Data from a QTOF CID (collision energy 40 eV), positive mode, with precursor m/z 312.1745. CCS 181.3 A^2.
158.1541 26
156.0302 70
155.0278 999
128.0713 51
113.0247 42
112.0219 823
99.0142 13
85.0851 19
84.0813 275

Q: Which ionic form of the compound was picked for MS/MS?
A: [M+H]+
Q: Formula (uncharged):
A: C15H25N3O2S
Q: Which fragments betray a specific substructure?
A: 84.0813 = tetrahydropyridinium (piperidine type)
Q: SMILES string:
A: CC(C)COC1CCN(C(=O)NCCc2nccs2)CC1
Q: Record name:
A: 4-(2-methylpropoxy)-N-[2-(1,3-thiazol-2-yl)ethyl]piperidine-1-carboxamide
